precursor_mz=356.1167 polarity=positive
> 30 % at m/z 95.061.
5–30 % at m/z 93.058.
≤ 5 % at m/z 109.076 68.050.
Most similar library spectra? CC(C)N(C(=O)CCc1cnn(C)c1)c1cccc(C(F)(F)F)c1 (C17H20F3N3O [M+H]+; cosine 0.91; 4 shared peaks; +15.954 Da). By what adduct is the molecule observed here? [M+H]+. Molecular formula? C19H18ClN3O2. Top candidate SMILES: Cn1cc(CCC(=O)Nc2ccc(Oc3ccccc3Cl)cc2)cn1. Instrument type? Bruker timsTOF Pro 2. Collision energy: 60 eV. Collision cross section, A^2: 197.3.
